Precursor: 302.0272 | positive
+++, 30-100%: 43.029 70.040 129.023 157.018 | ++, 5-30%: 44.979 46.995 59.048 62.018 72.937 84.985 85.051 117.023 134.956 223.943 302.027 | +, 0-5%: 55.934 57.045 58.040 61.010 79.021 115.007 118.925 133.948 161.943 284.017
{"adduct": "[M+H]+", "formula": "C10H9ClFN5OS", "class": "Anilides", "smiles": "Nc1nc(SCC(=O)Nc2ccc(F)c(Cl)c2)n[nH]1", "instrument": "Orbitrap ID-X, MSn scans merged into one pseudo-MS2", "collision_energy": "NCE 15/20/30/40/60 merged"}
